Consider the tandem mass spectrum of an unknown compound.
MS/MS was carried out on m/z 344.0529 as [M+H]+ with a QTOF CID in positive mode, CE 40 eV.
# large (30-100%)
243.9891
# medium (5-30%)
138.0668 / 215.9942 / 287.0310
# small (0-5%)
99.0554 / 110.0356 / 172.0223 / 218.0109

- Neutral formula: C16H13N3O2S2
- Can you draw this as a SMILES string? O=C1CN(C(=O)c2ccc(-c3nc4ccccc4s3)s2)CCN1
